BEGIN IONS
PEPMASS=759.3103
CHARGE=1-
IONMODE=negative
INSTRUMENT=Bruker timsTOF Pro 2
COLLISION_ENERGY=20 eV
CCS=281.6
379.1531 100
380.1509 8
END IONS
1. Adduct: [2M-H]-
2. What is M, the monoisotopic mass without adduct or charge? 380.1597
3. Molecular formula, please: C19H20N6O3
4. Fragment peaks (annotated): 379.1531 C19H19N6O3-
